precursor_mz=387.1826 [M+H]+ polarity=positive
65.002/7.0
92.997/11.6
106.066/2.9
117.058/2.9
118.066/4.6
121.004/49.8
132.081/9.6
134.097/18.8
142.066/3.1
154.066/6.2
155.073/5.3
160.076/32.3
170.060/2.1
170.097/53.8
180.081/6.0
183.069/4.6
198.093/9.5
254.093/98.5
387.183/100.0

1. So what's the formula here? C23H22N4O2
2. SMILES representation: CC1Cc2ccccc2N1C(=O)c1cc(C(=O)N2c3ccccc3CC2C)[nH]n1
3. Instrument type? Bruker timsTOF Pro 2
4. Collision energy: 20/40/60 eV combined
5. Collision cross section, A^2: 195.2
